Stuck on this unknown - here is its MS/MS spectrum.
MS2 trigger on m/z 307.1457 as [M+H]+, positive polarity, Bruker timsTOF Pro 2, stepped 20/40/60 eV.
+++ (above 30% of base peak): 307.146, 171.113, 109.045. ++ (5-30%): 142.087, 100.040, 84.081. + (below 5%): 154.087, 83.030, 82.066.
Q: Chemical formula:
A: C16H19FN2O3
Q: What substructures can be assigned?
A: amide, carbamate, benzene ring, pyrrolidine, aryl fluoride
Q: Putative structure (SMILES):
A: O=C(Cc1ccccc1F)N1CCC(CN2CCOC2=O)C1
Q: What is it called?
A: 3-({1-[2-(2-fluorophenyl)acetyl]pyrrolidin-3-yl}methyl)-1,3-oxazolidin-2-one
